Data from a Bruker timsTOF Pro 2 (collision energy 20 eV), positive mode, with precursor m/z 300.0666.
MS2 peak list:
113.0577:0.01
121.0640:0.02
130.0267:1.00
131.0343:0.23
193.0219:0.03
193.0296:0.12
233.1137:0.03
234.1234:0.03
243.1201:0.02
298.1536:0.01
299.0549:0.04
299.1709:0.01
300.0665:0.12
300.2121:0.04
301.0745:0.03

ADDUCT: [M+Na]+
FORMULA: C14H15NO3S
GROUPS: phenol; aniline nitrogen; sulfonamide; benzene ring
SMILES: Cc1ccc(S(=O)(=O)Nc2ccccc2O)c(C)c1
